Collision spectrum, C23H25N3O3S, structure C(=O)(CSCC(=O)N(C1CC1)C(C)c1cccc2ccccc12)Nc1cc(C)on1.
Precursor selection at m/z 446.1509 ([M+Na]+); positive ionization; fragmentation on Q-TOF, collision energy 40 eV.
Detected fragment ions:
DOMINANT: 446.152 [C23H25N3NaO3S+], 348.104, 292.073 [C11H15N3NaO3S+], 193.005, 162.040 [C6H7N2NaO2+], 155.086
INTERMEDIATE: 235.015 [C8H8N2NaO3S+]
Ion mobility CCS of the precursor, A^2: 195.7
